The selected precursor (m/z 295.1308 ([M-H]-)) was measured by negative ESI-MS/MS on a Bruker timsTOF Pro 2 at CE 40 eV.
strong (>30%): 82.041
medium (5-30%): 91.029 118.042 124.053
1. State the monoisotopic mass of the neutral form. 296.1386
2. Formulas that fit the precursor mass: C15H16N6O (-1.6 ppm), C14H20N2O5 (+2.9 ppm), C13H21N4O2P (-7.2 ppm), C13H23F2O3P (+9.4 ppm); 29 CHNOPSFCl formulas within 10 ppm
3. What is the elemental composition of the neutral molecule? C15H16N6O
4. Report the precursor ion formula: C15H15N6O-
5. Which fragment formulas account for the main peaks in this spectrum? 124.053 C5H6N3O-; 118.042 C6H4N3-; 91.029 C5H3N2-; 82.041 C3H4N3-
6. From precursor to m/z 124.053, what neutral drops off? C10H9N3
7. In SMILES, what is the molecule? CC(=O)Nc1ccn(C2CCN(c3cccc(C#N)n3)C2)n1
